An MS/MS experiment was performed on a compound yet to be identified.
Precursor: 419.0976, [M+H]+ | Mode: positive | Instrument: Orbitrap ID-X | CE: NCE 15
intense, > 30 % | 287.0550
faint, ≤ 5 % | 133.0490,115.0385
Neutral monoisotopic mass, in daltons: 418.0900
Note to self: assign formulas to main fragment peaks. 287.0550 C15H11O6+; 133.0490 C5H9O4+
Fragment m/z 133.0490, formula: C5H9O4+
Assigned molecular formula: C20H18O10
Compound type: Flavonoids / Flavonoid glycosides
Present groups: phenol; alcohol; benzene ring
Annotation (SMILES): O=c1c(OC2OC(CO)C(O)C2O)c(-c2ccc(O)cc2)oc2cc(O)cc(O)c12
Structure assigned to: Juglanin
